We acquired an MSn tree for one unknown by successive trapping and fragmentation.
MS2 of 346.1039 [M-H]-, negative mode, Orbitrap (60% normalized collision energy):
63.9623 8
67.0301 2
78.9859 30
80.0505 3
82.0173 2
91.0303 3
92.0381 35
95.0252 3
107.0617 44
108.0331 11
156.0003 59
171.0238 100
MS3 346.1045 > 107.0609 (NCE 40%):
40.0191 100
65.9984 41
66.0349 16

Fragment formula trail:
C14H18F2N3O3S- -(C8H11F2NO3S)-> C6H7N2-
Q: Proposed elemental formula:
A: C14H19F2N3O3S
Q: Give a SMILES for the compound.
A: C1C(CCNC(=O)Nc2cc(S(C)(=O)=O)ccn2)CCC1(F)F
